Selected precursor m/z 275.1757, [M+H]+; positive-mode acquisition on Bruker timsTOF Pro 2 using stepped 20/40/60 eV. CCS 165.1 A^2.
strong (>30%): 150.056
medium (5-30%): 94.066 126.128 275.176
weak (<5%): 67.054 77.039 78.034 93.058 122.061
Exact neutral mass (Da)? 274.1681. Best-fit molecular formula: C16H22N2O2. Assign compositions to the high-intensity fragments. 150.056 C8H8NO2+; 126.128 C8H16N+; 94.066 C6H8N+; 93.058 C6H7N+. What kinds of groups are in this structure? amide, pyridine, pyrrolidine. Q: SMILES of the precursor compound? Cc1cc(C)c(C(=O)N2CC3CCCCC3C2)c(=O)[nH]1.
